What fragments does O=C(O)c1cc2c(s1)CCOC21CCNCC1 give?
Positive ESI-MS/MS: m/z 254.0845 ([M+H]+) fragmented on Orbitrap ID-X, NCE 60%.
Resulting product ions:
> 30 %:
42.0337 44.0494 56.0493 91.0539 135.0261 148.0338
5–30 %:
97.0105 129.0696 147.0261 155.0159 161.0422
